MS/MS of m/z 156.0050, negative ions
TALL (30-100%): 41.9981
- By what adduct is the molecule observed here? [M-H]-
- what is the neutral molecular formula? C4H3N3O4
- What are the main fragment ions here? 41.9981 CNO-
- Assigned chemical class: Triazinones
- What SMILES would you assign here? O=C(O)c1nc(=O)[nH]c(=O)[nH]1
- Name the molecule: Oxonic Acid
- Instrument: Orbitrap ID-X
- CE: NCE 60
